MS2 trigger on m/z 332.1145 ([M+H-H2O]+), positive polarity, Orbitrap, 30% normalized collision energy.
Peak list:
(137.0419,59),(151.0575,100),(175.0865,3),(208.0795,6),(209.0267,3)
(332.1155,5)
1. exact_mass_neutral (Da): 349.1170
2. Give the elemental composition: C18H23NO2S2
3. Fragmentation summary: 208.0795 C11H14NOS+; 151.0575 C9H11S+; 137.0419 C8H9S+
4. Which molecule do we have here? N-{2-hydroxy-2-[(thiophen-3-yl)methyl]propyl}-1-(thiophen-2-yl)cyclopentane-1-carboxamide
5. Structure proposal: CC(O)(CNC(=O)C1(c2cccs2)CCCC1)Cc1ccsc1
